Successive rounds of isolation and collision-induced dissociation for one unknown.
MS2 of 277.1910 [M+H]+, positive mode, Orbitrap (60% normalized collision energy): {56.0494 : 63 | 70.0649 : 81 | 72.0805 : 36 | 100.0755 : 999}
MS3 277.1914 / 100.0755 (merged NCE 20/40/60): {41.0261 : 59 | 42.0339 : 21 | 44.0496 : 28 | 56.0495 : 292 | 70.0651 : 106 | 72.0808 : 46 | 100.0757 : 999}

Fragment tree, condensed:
C16H25N2O2+, minus C11H15NO gives C5H10NO+
Formula	C16H24N2O2
Smiles	C(C1CCc2[nH]c(C)c(CC)c2C1=O)N1CCOCC1
Name	Molindone
